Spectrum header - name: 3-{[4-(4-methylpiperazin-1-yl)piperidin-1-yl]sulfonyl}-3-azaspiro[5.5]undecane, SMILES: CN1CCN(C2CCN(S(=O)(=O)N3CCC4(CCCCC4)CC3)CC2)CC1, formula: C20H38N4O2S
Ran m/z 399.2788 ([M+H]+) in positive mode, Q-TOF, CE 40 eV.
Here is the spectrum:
  (98.0843 18)
  (99.0918 13)
  (152.1439 11)
  (163.0540 19)
  (182.1657 16)
  (246.1276 100)
  (299.1793 54)
  (399.2797 31)
CCS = 198.8
